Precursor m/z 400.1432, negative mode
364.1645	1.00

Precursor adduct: [M+Cl]-. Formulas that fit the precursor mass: C21H23N3O3 (-0.4 ppm), C13H27N5O5S (+1.4 ppm), C9H26F2N7O4P (-3.8 ppm), C14H20FN9O2 (+3.8 ppm); 28 CHNOPSFCl formulas within 5 ppm. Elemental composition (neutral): C21H23N3O3. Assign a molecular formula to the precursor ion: C21H23ClN3O3-. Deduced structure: COC(=O)c1cc(CNC(C)c2ncc(-c3ccccc3)[nH]2)ccc1OC. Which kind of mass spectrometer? Orbitrap ID-X. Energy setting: 20% (normalized).
